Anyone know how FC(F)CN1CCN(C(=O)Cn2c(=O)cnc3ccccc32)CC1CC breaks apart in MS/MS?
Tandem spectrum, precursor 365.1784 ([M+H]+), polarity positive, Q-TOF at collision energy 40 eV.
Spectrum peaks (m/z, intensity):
add_peak(108.063, 6) (C4H8F2N+) | add_peak(131.061, 100) (C5H8FN2O+) | add_peak(159.056, 70) | add_peak(179.136, 25) (C8H17F2N2+) | add_peak(187.051, 34) (C10H7N2O2+)
Collision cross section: 177.8
